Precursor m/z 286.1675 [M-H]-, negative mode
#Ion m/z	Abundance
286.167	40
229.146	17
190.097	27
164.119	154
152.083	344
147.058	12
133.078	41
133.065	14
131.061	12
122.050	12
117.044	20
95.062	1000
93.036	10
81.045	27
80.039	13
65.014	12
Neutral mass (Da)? 287.1746
Formula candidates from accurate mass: C15H21N5O (+0.6 ppm), C12H22FN5O2 (-3.4 ppm), C10H21F4N5 (+5.1 ppm), C15H26FNOS (+10.0 ppm); 10 CHNOPSFCl formulas within 10 ppm
Formula: C15H21N5O
Anyone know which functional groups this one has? amide; imidazole; pyrazole
Write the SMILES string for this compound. N(C)(CC1CCc2nccn2C1)C(=O)c1cc(CC)n[nH]1
MS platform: Bruker timsTOF Pro 2
Collision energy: 40 eV
CCS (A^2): 174.8
